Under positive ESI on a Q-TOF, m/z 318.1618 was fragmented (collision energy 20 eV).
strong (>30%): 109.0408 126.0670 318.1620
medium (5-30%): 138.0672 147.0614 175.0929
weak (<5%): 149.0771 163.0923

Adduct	[M+H]+
Formula	C17H20FN3O2
Smiles	Cc1cc(C(=O)NCC2(c3ccc(F)cc3)CCOCC2)[nH]n1
Name	N-{[4-(4-fluorophenyl)oxan-4-yl]methyl}-3-methyl-1H-pyrazole-5-carboxamide
